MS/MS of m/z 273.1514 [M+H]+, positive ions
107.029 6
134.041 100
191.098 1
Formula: C15H17FN4
Fragments: 134.041 C8H5FN+; 107.029 C7H4F+
Smiles: Cc1cnn(CC(C)NCc2cc(C#N)ccc2F)c1
Name: 4-fluoro-3-({[1-(4-methyl-1H-pyrazol-1-yl)propan-2-yl]amino}methyl)benzonitrile
Instrument: Bruker timsTOF Pro 2
Collision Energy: 40 eV
Ccs: 165.8
